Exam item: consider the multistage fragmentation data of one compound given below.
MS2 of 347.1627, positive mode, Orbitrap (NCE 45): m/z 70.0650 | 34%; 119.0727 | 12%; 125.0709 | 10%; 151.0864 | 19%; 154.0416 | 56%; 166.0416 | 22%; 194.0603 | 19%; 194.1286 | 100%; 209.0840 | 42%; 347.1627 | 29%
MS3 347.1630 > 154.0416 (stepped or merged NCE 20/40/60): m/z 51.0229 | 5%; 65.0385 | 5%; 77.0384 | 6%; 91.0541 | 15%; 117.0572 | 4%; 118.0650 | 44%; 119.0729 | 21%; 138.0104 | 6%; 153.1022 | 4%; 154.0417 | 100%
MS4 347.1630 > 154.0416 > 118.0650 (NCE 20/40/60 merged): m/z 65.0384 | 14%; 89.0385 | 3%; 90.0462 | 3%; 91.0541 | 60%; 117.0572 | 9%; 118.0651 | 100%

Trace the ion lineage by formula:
C18H24ClN4O+ -(C10H15N3O)-> C8H9ClN+ -(ClH)-> C8H8N+
What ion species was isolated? [M+H]+. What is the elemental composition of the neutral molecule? C18H23ClN4O. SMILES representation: CC(C)c1nc(=O)cc(CN2CCN(c3ccccc3Cl)CC2)[nH]1.
